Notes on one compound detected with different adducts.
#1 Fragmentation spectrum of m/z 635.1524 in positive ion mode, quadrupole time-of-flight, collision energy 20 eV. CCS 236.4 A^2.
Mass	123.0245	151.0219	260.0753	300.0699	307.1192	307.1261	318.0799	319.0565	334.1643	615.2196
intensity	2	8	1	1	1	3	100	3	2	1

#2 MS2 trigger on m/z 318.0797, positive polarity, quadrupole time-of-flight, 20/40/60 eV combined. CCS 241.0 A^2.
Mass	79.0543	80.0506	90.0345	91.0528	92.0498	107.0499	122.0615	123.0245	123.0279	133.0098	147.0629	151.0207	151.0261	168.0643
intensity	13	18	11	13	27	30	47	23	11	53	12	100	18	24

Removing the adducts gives 317.0726 from 635.1524 as [2M+H]+, 317.0724 from 318.0797 as [M+H]+.
Molecular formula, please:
C16H15NO4S
What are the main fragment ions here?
from the [2M+H]+ precursor, 318.0799 C16H16NO4S+, 151.0219 C8H7OS+
Candidate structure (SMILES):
O=C(O)COc1cccc(NC(=O)C2CC2c2ccsc2)c1
Compound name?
rac-2-{3-[(1R,2R)-2-(thiophen-3-yl)cyclopropaneamido]phenoxy}acetic acid
